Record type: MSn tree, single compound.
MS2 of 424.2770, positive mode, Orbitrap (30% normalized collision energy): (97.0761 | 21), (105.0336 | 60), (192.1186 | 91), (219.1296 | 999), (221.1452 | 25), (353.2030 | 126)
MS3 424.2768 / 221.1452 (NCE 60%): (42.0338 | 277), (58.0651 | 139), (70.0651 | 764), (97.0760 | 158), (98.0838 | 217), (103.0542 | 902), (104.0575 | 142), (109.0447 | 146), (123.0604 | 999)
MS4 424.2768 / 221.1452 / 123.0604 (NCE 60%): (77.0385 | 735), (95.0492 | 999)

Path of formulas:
C26H35FN3O+, minus C13H17NO gives C13H18FN2+, minus C5H10N2 gives C8H8F+
Precursor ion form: [M+H]+. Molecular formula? C26H34FN3O. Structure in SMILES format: CC(CN1CCN(CC(c2ccc(F)cc2)N2CCCC2)CC1)C(=O)c1ccccc1.
